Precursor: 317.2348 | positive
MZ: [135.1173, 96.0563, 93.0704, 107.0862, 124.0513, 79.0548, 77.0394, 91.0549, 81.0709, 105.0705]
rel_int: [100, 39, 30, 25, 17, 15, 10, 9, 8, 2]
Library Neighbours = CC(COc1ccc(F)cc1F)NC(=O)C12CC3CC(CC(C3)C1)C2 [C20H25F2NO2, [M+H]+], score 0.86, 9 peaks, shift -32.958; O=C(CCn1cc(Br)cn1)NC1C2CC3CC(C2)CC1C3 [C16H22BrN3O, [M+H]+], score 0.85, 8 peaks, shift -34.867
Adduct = [M+H]+
Neutral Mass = 316.2263
Candidate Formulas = C15H29FN4O2 (+0.2 ppm), C16H33N2O2P (-1.4 ppm), C18H28N4O (+3.8 ppm), C18H36S2 (+5.3 ppm), C13H28F4N4 (+7.9 ppm); 10 CHNOPSFCl formulas within 10 ppm
Formula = C18H28N4O
Smiles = CCC(NC(=O)CCc1nnc[nH]1)C12CC3CC(CC(C3)C1)C2
Instrument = Bruker timsTOF Pro 2
Collision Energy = 60 eV
Ccs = 183.3
